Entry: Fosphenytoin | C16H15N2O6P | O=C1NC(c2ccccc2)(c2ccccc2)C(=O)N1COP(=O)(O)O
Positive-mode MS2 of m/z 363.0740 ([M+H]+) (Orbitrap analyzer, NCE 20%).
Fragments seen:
# High [30-100%]
194.0963 [C14H12N+], 237.1020 [C15H13N2O+]
# Mid [5-30%]
91.0541 [C7H7+], 208.0757 [C14H10NO+], 216.1130, 283.1076 [C16H15N2O3+]
